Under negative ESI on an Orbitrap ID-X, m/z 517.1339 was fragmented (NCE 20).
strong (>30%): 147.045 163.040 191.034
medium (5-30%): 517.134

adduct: [M-H]-
candidate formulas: C22H32ClN2O6PS (+0.9 ppm), C15H29ClF5N6O2PS (-1.4 ppm), C24H23N8O2PS (+1.8 ppm), C14H27F4N4O10P (+2.1 ppm), C25H26O12 (-2.4 ppm); 278 CHNOPSFCl formulas within 5 ppm
formula: C25H26O12
class: Phenylpropanoids and polyketides / Cinnamic acids and derivatives
np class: Terpenoids > Monoterpenoids > Iridoids monoterpenoids
name: 10-O-Coumaroyl-10-O-deacetylasperuloside
smiles: O=C(C=Cc1ccc(O)cc1)OCC1=CC2OC(=O)C3=COC(OC4OC(CO)C(O)C(O)C4O)C1C32
reported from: Daphniphyllum himalense, Daphniphyllum himalaense, among others
